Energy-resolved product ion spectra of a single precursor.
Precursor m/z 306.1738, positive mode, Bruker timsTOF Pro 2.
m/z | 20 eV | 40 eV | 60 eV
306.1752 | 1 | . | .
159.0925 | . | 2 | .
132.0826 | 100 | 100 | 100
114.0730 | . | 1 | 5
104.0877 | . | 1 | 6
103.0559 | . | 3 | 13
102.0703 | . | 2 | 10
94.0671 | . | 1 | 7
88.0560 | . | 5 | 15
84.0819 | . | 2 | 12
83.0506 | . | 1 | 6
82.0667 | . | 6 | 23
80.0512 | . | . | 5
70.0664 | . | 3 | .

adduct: [M+H]+
fragments: 132.0826 C6H11FNO+, 103.0559 C5H8FO+, 102.0703 C5H9FN+, 88.0560 C4H7FN+, 84.0819 C5H10N+, 82.0667 C5H8N+
formula: C15H20FN5O
smiles: Cc1cccc(C)c1-n1nnnc1CN1CC(F)CC1CO
name: [(2S,4S)-1-{[1-(2,6-dimethylphenyl)-1H-1,2,3,4-tetrazol-5-yl]methyl}-4-fluoropyrrolidin-2-yl]methanol
